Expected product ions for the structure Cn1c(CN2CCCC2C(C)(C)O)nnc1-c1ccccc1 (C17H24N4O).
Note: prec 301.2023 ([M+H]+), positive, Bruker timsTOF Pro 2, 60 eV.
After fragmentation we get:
HIGH at m/z 84.0819 [C5H10N+]; 112.1130 [C7H14N+].
MID at m/z 96.0821 [C6H10N+]; 97.0894 [C6H11N+]; 118.0659; 124.1129 [C8H14N+]; 142.1233 [C8H16NO+]; 160.0877 [C9H10N3+].
Ion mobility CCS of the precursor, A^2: 174.3
